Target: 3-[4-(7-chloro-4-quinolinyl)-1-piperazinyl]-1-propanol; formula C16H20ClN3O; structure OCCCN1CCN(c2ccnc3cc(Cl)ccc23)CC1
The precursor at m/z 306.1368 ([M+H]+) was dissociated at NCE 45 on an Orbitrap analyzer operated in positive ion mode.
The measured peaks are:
#1 84.0682(103)
#2 84.0807(131)
#3 102.0914(114)
#4 164.0264(967)
#5 177.0343(292)
#6 191.0373(197)
#7 205.0530(999)
#8 306.1373(714)
